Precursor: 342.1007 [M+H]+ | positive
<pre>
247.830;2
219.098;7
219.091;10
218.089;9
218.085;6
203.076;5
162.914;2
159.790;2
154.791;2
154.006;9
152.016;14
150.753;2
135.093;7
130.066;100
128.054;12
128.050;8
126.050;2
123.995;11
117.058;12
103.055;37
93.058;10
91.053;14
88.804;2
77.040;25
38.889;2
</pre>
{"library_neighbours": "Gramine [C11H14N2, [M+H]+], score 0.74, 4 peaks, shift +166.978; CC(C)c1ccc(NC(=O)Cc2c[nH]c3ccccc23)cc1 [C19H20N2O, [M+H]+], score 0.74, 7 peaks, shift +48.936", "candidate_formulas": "C18H16ClN3O2 (+0.9 ppm), C11H16ClN9S (-1.1 ppm), C24H11N3 (-5.5 ppm), C11H19NO11 (-7.0 ppm); 77 CHNOPSFCl formulas within 10 ppm", "formula": "C18H16ClN3O2", "precursor_ion": "C18H17ClN3O2+", "smiles": "CNC(=O)c1ccc(Cl)c(NC(=O)Cc2c[nH]c3ccccc23)c1", "instrument": "Bruker timsTOF Pro 2", "collision_energy": "60 eV", "ccs": "198.3"}
